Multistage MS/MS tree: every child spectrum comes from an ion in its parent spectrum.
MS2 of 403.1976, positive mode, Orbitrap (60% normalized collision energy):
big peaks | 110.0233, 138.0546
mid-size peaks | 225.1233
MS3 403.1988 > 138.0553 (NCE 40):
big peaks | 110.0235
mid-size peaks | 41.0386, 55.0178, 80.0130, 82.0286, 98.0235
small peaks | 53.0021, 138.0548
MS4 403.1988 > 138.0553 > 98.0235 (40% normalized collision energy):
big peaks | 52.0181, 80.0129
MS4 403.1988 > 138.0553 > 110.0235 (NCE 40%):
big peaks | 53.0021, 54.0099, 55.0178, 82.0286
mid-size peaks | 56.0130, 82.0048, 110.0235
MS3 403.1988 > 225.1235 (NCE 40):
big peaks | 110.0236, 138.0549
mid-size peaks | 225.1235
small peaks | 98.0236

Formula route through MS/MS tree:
C20H27N4O5+ -(C13H19N3O3)-> C7H8NO2+ -(C3H4)-> C4H4NO2+
C20H27N4O5+ -(C13H19N3O3)-> C7H8NO2+ -(C2H4)-> C5H4NO2+
C20H27N4O5+ -(C9H10N2O2)-> C11H17N2O3+
Note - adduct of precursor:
[M+H]+
Q: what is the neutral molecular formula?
C20H26N4O5
Tentative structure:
Cc1cc(N2CC34C=CC(O3)C(C(=O)NCCCN3CCOCC3)C4C2=O)no1
